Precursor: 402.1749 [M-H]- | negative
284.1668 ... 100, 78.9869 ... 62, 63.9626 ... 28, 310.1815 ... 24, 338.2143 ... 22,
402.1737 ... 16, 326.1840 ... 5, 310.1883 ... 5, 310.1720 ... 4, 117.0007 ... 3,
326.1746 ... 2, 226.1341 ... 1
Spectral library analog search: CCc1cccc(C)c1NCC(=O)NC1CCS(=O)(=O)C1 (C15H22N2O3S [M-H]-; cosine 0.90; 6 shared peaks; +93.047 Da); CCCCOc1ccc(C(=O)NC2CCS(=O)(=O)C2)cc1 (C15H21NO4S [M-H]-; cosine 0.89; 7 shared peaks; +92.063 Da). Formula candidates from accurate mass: C15H29N7O2S2 (-0.6 ppm), C22H29NO4S (+1.1 ppm), C16H32Cl2FN3O3 (+4.2 ppm), C15H30FNO10 (-7.9 ppm); 91 CHNOPSFCl formulas within 10 ppm. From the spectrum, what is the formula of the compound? C22H29NO4S. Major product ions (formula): 338.2143 C22H28NO2-; 310.1815 C20H24NO2-; 284.1668 C18H22NO2-; 78.9869 CH3O2S-; 63.9626 O2S-. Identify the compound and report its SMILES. COc1ccc(C23CC4CC(CC(C(=O)NC5CCS(=O)(=O)C5)(C4)C2)C3)cc1. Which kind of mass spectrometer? Bruker timsTOF Pro 2. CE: 40 eV. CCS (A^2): 205.0.
